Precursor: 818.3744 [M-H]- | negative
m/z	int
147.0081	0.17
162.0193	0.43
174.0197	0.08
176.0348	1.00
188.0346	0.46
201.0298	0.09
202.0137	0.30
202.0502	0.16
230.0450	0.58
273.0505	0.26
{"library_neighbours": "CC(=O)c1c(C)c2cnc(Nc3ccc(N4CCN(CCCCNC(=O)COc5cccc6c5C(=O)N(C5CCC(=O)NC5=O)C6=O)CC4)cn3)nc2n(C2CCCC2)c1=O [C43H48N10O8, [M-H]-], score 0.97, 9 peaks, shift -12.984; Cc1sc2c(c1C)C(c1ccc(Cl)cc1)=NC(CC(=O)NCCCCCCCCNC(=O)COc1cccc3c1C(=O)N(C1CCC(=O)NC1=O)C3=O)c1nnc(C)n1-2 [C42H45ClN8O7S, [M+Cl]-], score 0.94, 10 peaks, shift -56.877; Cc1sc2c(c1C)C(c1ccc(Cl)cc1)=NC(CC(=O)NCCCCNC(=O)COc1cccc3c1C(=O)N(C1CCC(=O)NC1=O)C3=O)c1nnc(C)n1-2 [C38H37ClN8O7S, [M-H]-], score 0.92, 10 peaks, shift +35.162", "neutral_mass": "819.3816", "formula": "C42H49N11O7", "smiles": "C1CN(c2ccc(Nc3ncc4cc(C(=O)N(C)C)n(C5CCCC5)c4n3)nc2)CCN1CCCCNC(=O)COc1cccc2c1C(=O)N(C1CCC(=O)NC1=O)C2=O", "name": "BSJ-04-132", "instrument": "Orbitrap ID-X", "collision_energy": "NCE 60"}
